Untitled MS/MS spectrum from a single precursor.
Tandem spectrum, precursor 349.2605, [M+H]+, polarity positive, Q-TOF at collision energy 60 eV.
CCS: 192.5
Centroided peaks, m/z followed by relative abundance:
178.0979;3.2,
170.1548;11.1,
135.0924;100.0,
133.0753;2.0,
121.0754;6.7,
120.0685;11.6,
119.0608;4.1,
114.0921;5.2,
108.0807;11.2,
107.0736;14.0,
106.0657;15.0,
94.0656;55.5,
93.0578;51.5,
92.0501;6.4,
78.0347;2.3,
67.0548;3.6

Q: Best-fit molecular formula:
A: C19H32N4O2
Q: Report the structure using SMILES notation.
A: CC1CN(C(C(=O)NCc2ccc(N(C)C)nc2)C(C)C)CC(C)O1
